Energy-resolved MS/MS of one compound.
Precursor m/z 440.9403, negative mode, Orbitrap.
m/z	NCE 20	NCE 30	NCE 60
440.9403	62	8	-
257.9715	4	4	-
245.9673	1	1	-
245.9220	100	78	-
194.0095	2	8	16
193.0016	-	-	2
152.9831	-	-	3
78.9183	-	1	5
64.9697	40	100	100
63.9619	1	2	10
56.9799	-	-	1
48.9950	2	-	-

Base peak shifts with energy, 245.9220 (C7H5BrNO2S-) first, then 64.9697 (HO2S-) at the top of the ramp.
ADDUCT	[M-H]-
FORMULA	C16H15BrN2O2S3
SMILES	Cc1nc(-c2cc(S(=O)(=O)NCc3ccc(Br)cc3)c(C)s2)cs1
